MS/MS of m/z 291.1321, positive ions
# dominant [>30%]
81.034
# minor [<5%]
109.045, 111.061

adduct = [M+H]+
candidate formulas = C16H19FN2S (-1.6 ppm), C13H17F3N2O2 (+2.1 ppm), C12H22ClF3O2 (-4.2 ppm), C7H20ClFN6O3 (-7.3 ppm), C8H20F2N4O3S (+8.3 ppm); 27 CHNOPSFCl formulas within 10 ppm
formula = C13H17F3N2O2
smiles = O=C(NCc1ccco1)NC1CCCC(C(F)(F)F)C1
name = 3-[(furan-2-yl)methyl]-1-[3-(trifluoromethyl)cyclohexyl]urea
instrument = Bruker timsTOF Pro 2
collision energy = 60 eV
ccs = 164.6
